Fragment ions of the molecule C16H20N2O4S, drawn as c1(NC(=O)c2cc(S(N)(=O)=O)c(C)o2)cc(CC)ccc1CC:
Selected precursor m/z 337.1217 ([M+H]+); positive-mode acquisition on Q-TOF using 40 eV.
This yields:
ion 105.0708: 18 = C8H9+
ion 120.0816: 11 = C8H10N+
ion 123.0084: 20
ion 144.9963: 33 = C5H5O3S+
ion 148.1124: 9 = C10H14N+
ion 170.9755: 26 = C6H3O4S+
ion 188.0019: 100 = C6H6NO4S+
ion 309.0898: 11 = C14H17N2O4S+
Ion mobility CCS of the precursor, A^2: 185.9
